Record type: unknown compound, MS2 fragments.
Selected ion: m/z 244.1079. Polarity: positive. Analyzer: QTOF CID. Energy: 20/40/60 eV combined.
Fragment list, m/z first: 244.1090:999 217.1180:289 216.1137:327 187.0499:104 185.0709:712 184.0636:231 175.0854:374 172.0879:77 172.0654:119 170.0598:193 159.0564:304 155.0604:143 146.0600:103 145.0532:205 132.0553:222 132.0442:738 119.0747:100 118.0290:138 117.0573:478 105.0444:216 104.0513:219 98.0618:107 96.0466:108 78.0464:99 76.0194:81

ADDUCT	[M+H-CH3OH]+
FORMULA	C14H17N3O3
GROUPS	lactam; methoxy; aniline nitrogen; benzene ring
SMILES	COCc1nc2cc(NC3CCN(C)C3=O)ccc2o1
NAME	3-{[2-(methoxymethyl)-1,3-benzoxazol-5-yl]amino}-1-methylpyrrolidin-2-one
